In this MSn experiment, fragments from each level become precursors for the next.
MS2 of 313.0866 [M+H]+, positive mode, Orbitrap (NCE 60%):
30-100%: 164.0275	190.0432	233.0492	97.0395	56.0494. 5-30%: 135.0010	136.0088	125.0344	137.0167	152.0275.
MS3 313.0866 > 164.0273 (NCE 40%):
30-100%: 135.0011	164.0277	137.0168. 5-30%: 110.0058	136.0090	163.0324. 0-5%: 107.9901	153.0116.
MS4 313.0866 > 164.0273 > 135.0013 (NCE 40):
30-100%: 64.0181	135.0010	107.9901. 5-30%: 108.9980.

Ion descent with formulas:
C14H13N6OS+ -(C7H7N3O)-> C7H6N3S+ -(CH3N)-> C6H3N2S+
1. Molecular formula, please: C14H12N6OS
2. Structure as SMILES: O=C(NC1CN(c2ncnc3ccsc23)C1)c1cnccn1
